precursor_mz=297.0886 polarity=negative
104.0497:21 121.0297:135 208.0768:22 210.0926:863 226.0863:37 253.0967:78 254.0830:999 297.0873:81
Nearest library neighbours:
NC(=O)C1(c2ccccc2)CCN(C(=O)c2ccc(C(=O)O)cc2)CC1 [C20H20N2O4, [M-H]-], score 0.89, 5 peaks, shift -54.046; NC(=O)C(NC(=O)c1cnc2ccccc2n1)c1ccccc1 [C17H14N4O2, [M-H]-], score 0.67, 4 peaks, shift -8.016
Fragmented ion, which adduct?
[M-H]-
What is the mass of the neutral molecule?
298.0954
Formulas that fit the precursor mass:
C9H14N8O2S (-0.6 ppm), C16H14N2O4 (+1.7 ppm), C14H11FN6O (-6.6 ppm), C8H19ClN6O2S (-6.7 ppm); 45 CHNOPSFCl formulas within 10 ppm
Molecular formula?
C16H14N2O4
Proposed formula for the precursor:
C16H13N2O4-
Fragment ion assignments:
254.0830 C15H12NO3-; 210.0926 C14H12NO-; 121.0297 C7H5O2-
Can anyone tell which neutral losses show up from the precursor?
CHNO (isocyanic acid) to 254.0830
Deduced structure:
NC(=O)C(NC(=O)c1ccc(C(=O)O)cc1)c1ccccc1
Instrument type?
Bruker timsTOF Pro 2
Energy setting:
20 eV
Collision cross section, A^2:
182.2
